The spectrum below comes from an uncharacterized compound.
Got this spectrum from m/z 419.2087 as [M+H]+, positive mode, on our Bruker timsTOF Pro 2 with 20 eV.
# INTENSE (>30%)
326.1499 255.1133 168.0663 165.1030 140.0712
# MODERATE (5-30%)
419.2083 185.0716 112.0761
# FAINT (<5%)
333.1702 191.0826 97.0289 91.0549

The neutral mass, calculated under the [M+H]+ assumption, is 419.2087 - 1.0073 = 418.2014 Da.
124 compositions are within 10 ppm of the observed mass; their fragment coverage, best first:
C21H27FN4O4 -0.5 ppm, 100%
C17H26N10OS +0.6 ppm, 100%
C22H31N2O4P -1.7 ppm, 100%
C24H26N4O3 +2.2 ppm, 100%
Fragment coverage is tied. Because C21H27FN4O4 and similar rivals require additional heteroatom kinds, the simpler C24H26N4O3 is chosen (+2.2 ppm; RDBE 14).
Peak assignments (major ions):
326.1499 C18H20N3O3+, loss of C6H7N
255.1133 C15H15N2O2+, loss of C9H12N2O
185.0716 C11H9N2O+, loss of C13H18N2O2
168.0663 C8H10NO3+, loss of C16H17N3
165.1030 C9H13N2O+, loss of C15H14N2O2
140.0712 C7H10NO2+, loss of C17H17N3O
112.0761 C6H10NO+, loss of C18H17N3O2
Record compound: 2-{1-[(2S,3S)-2-(1-benzyl-1H-pyrazol-4-yl)oxolan-3-yl]-N-methylformamido}-N-phenylacetamide [C24H26N4O3] CN(CC(=O)Nc1ccccc1)C(=O)C1CCOC1c1cnn(Cc2ccccc2)c1
